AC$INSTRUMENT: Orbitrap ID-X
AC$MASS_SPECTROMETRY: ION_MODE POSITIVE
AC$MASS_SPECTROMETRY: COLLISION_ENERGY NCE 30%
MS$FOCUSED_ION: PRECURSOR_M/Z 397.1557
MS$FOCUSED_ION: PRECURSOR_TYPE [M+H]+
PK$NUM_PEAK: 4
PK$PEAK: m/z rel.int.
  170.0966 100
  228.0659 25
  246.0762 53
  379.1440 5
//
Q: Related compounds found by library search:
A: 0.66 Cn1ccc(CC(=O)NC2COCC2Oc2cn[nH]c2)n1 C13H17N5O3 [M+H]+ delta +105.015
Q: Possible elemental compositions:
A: C14H22F6N2O4 (+0.1 ppm), C9H24Cl2F2N10O (+1.2 ppm), C25H20N2O3 (+2.6 ppm), C16H27Cl2FN4O2 (-2.7 ppm), C17H24N4O5S (+4.2 ppm); 68 CHNOPSFCl formulas within 5 ppm
Q: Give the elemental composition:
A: C25H20N2O3
Q: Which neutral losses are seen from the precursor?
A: H2O (water) to 379.1440
Q: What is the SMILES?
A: O=C(Nc1ccccc1-c1ccccc1)c1c(O)c2cccc3c2n(c1=O)CCC3
